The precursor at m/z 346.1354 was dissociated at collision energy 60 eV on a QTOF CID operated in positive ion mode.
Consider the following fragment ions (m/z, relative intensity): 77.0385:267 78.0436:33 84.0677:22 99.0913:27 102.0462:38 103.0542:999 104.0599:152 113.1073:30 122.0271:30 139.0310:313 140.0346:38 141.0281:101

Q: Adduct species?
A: [M+H]+
Q: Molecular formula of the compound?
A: C15H24ClN3O2S
Q: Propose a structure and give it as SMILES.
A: CC(c1ccc(Cl)cc1)N1CCN(CCNS(C)(=O)=O)CC1
